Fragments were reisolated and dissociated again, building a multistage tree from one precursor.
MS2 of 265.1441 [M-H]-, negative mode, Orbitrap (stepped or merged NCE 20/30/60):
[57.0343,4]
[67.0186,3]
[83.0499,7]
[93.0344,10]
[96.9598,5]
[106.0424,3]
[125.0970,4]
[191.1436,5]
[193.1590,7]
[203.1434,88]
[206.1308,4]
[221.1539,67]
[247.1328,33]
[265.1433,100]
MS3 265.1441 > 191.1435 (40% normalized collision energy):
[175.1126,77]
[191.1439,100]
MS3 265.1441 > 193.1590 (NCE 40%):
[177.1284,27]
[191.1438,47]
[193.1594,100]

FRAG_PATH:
C15H21O4- -(C2H2O3)-> C13H19O-
C15H21O4- -(C2O3)-> C13H21O-
1. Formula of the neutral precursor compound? C15H22O4
2. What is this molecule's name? (4aR,5S)-9,9a-dihydroxy-3,4a,5-trimethyl-5,6,7,8,8a,9-hexahydro-4H-benzo[f][1]benzofuran-2-one
3. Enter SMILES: CC1=C2CC3(C)C(C)CCCC3C(O)C2(O)OC1=O
